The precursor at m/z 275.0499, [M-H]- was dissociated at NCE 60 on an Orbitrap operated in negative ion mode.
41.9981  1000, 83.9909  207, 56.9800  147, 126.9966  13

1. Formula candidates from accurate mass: C8H15F2O6P (-0.9 ppm), C13H12N2O3S (+1.1 ppm), C8H15F3N2OS2 (-2.2 ppm), C11H17O4PS (-4.9 ppm); 26 CHNOPSFCl formulas within 5 ppm
2. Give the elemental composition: C13H12N2O3S
3. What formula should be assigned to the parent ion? C13H11N2O3S-
4. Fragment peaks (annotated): 83.9909 C3H2NS-, 41.9981 CNO-
5. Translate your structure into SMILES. O=C(NCC(C(=O)O)c1ccccc1)c1cscn1
6. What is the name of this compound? 2-phenyl-3-[(1,3-thiazol-4-yl)formamido]propanoic acid
